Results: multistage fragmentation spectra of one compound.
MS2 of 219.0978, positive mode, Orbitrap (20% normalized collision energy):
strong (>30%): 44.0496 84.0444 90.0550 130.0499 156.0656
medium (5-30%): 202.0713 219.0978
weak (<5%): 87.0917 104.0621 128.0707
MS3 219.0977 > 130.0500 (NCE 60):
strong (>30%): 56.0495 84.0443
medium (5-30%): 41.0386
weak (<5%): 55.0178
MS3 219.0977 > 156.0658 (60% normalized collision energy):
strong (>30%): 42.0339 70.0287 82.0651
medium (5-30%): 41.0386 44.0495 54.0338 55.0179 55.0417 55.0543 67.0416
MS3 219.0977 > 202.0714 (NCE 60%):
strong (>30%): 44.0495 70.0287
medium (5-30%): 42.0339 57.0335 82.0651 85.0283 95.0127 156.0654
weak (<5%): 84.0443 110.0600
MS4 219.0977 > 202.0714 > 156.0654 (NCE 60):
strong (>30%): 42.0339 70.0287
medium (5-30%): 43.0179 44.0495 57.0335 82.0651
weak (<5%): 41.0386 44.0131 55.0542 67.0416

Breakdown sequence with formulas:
C8H15N2O5+ -(C3H7NO2)-> C5H8NO3+
C8H15N2O5+ -(CH5NO2)-> C7H10NO3+
C8H15N2O5+ -(H3N)-> C8H12NO5+ -(CH2O2)-> C7H10NO3+
{"adduct": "[M+H]+", "formula": "C8H14N2O5", "name": "Gamma-Glutamylalanine", "smiles": "CC(NC(=O)CCC(N)C(=O)O)C(=O)O"}
